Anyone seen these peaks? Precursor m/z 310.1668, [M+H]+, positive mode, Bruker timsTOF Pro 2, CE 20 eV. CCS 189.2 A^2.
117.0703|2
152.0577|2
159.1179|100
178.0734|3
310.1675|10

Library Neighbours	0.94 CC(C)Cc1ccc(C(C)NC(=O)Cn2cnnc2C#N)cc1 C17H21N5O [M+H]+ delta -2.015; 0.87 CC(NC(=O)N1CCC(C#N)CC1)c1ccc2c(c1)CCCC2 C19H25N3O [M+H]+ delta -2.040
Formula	C17H19N5O
Precursor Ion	C17H20N5O+
Fragments	159.1179 C12H15+
Smiles	CC(NC(=O)Cn1cnnc1C#N)c1ccc2c(c1)CCCC2
